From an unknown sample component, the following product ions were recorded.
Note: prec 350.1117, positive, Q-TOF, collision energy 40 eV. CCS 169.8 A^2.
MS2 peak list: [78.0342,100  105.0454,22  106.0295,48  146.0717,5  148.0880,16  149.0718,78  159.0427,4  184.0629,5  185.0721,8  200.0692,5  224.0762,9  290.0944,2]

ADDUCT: [M+H]+
FORMULA: C17H14F3N3O2
GROUPS: amide, lactam, benzene ring, pyridine, piperazine, trifluoromethyl
SMILES: O=C1NCCN(C(=O)c2ccccn2)C1c1ccccc1C(F)(F)F
